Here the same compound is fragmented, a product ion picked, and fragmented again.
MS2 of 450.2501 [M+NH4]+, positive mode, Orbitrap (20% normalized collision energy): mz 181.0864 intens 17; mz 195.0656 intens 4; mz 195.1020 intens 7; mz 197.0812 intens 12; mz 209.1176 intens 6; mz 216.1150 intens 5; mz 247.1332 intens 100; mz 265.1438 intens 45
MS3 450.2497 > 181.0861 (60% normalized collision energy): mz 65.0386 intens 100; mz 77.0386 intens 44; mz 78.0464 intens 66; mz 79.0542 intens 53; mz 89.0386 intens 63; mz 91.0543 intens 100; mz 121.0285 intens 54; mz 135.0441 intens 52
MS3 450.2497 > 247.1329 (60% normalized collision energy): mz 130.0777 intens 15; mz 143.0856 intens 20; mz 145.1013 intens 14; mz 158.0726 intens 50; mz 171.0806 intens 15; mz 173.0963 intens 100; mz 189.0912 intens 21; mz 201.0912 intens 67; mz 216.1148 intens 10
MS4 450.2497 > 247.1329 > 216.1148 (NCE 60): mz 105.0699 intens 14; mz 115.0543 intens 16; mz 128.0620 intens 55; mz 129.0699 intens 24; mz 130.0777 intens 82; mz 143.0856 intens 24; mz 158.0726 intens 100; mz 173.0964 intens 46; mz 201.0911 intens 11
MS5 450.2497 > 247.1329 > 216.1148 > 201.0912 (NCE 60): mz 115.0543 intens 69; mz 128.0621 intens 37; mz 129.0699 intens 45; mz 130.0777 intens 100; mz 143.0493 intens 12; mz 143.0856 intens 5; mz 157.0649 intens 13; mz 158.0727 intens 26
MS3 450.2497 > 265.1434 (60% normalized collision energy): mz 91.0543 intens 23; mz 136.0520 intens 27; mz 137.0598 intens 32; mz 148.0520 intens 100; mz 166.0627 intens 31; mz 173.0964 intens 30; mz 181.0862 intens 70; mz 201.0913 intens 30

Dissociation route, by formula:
C24H36NO7+ -(C14H23NO4)-> C10H13O3+
C24H36NO7+ -(C9H17NO4)-> C15H19O3+ -(CH3O)-> C14H16O2+ -(CH3)-> C13H13O2+
C24H36NO7+ -(C9H15NO3)-> C15H21O4+
FORMULA	C24H32O7
NAME	(2R,3R,4R,5R)-3,4-dimethyl-2,5-bis(3,4,5-trimethoxyphenyl)oxolane
SMILES	COc1cc(C2OC(c3cc(OC)c(OC)c(OC)c3)C(C)C2C)cc(OC)c1OC
